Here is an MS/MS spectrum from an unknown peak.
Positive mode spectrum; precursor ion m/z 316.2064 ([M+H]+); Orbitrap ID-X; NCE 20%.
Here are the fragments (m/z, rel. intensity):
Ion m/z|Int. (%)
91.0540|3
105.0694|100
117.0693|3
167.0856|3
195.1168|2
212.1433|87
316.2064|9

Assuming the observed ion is [M+H]+, M is 316.2064 - 1.0073 = 315.1991 Da.
Candidates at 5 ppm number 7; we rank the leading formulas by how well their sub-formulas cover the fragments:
C23H25N +1.3 ppm, 100%
C20H26FNO -2.3 ppm, 100%
C13H23F2N7 +2.6 ppm, 99%
C15H29N3O2S +3.4 ppm, 52%
Fragment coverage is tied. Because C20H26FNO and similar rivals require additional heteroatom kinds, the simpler C23H25N is chosen (+1.3 ppm; RDBE 12).
Given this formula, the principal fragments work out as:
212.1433 C15H18N+, loss of C8H8
105.0694 C8H9+, loss of C15H17N
Fragmentation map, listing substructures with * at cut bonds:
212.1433 *NCCC(c1ccccc1)c1ccccc1
105.0694 *C(C)c1ccccc1
Verdict: fendiline, formula C23H25N, SMILES CC(NCCC(c1ccccc1)c1ccccc1)c1ccccc1.
Identify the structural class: Benzene and substituted derivatives / Diphenylmethanes
